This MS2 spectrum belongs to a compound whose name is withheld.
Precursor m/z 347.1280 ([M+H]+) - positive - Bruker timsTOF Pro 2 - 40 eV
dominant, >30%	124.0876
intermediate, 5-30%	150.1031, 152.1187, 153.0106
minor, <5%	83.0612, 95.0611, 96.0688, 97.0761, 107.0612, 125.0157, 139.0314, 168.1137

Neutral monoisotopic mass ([M+H]+): 347.1280 - 1.0073 = 346.1207 Da
Of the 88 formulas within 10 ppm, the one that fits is C17H19ClN4O2 (+3.1 ppm, RDBE 10).
Identify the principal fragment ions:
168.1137 C8H14N3O+, loss of C9H6ClNO
153.0106 C8H6ClO+, loss of C9H14N4O
152.1187 C8H14N3+, loss of C9H6ClNO2
150.1031 C8H12N3+, loss of C9H8ClNO2
124.0876 C6H10N3+, loss of C11H10ClNO2
Answer: C17H19ClN4O2, C1(=O)C(NC(=O)c2ccc(C)cc2Cl)CCN1c1cc(C)nn1C
